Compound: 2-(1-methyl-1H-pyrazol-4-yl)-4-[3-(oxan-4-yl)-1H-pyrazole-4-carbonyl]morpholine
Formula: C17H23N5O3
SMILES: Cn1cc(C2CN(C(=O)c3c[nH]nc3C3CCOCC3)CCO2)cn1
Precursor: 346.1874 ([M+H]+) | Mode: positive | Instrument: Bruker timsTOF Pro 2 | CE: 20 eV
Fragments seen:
<109.0403, 11> = C5H5N2O+
<133.0768, 9> = C8H9N2+
<151.0873, 2> = C8H11N2O+
<153.0667, 4> = C7H9N2O2+
<168.1140, 38> = C8H14N3O+
<179.0823, 64> = C9H11N2O2+
<194.0934, 8> = C9H12N3O2+
<220.1451, 3> = C12H18N3O+
<259.1563, 3>
<264.1353, 7> = C13H18N3O3+
<275.1512, 7>
<346.1881, 100> = C17H24N5O3+
Collision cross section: 173.3
